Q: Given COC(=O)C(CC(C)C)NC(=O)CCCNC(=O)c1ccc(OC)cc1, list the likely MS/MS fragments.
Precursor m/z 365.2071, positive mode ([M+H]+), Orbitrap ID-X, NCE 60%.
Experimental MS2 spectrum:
77.0382 | 27 / 95.0488 | 50 / 125.0593 | 60 / 135.0436 | 1000 / 153.1382 | 28
